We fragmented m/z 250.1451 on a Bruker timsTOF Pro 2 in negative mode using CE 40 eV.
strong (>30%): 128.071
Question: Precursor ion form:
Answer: [M-H]-
Question: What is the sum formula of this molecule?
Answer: C14H21NO3
Question: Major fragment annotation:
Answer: 128.071 C6H10NO2-
Question: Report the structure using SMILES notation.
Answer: CC1(C(=O)O)CCN(C(=O)CC2=CCCCC2)C1
